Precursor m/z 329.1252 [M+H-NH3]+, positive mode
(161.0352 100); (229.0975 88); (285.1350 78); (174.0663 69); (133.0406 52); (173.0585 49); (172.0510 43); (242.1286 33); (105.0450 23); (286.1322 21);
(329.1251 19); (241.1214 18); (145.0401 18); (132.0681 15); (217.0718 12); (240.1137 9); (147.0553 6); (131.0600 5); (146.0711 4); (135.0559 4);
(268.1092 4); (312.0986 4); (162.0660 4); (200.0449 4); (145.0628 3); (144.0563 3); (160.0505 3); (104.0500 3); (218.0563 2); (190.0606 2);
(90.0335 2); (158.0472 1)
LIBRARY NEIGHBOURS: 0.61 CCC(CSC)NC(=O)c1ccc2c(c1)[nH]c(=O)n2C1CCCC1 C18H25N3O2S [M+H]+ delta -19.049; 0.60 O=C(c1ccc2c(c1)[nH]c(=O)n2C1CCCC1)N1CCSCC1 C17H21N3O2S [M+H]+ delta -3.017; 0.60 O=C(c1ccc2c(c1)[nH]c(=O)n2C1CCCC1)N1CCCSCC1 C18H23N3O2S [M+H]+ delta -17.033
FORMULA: C16H19N5O4
FRAGMENTS: 285.1350 C15H17N4O2+, 229.0975 C13H13N2O2+, 161.0352 C8H5N2O2+
SMILES: NC(=O)C(NC(=O)c1ccc2c(c1)[nH]c(=O)n2C1CCCC1)C(N)=O
INSTRUMENT: Bruker timsTOF Pro 2
COLLISION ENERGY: stepped 20/40/60 eV
CCS: 181.8
